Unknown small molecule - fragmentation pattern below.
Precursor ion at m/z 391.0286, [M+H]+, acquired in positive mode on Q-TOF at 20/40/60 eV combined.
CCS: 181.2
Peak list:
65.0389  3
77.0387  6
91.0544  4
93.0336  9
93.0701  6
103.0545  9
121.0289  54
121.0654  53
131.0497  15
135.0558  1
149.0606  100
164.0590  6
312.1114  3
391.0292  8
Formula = C17H15BrN2O4
Rdbe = 11
Smiles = CCOc1ccccc1C(=O)Nc1cc2c(cc1Br)NC(=O)CO2
